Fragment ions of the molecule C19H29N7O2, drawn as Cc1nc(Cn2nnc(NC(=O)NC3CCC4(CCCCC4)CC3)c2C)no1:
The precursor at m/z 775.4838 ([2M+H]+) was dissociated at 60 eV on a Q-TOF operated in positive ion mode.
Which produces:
83.060/8%
95.086/3%
108.057/4%
109.040/3%
125.082/4%
151.063/5%
167.094/8%
193.073/6%
195.099/2%
221.079/15%
238.105/100%
388.246/42%
CCS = 288.6
